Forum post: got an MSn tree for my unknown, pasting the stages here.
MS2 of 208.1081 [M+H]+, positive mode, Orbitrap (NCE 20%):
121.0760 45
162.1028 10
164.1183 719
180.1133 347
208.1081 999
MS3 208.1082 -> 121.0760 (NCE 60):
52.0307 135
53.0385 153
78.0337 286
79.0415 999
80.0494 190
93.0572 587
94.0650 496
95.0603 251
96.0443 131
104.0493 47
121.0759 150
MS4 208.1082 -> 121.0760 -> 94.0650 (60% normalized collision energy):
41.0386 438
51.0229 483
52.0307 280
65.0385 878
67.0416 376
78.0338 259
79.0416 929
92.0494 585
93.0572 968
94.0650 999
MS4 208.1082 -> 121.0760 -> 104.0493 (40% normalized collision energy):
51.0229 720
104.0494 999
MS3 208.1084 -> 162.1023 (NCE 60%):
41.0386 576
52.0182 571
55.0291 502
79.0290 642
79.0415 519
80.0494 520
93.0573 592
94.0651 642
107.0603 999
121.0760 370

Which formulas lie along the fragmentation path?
C10H14N3O2+ -(C3H5NO2)-> C7H9N2+ -(CHN)-> C6H8N+
C10H14N3O2+ -(C3H5NO2)-> C7H9N2+ -(H3N)-> C7H6N+
C10H14N3O2+ -(CH2O2)-> C9H12N3+
Question: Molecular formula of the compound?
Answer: C10H13N3O2
Question: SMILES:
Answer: O=C(O)c1cc(N2CCNCC2)ccn1
